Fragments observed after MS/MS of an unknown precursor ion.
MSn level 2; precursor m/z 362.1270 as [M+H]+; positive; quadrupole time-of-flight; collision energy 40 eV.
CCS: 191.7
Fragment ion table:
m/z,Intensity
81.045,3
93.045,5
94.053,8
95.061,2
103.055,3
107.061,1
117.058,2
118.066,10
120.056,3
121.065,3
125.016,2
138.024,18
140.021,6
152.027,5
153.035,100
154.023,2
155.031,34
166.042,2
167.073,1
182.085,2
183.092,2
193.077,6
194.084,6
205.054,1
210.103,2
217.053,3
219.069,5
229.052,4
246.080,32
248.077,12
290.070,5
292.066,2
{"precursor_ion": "C18H21ClN3O3+", "fragments": "290.070 C14H13ClN3O2+; 246.080 C13H13ClN3+; 229.052 C13H10ClN2+; 152.027 C8H7ClN+; 138.024 C8H7Cl+; 118.066 C8H8N+; 94.053 C5H6N2+; 93.045 C5H5N2+", "formula": "C18H20ClN3O3", "rdbe": "10", "smiles": "CC1(C)COC(c2cccc(Cl)c2)CN1Cc1cnc(C(=O)O)cn1"}
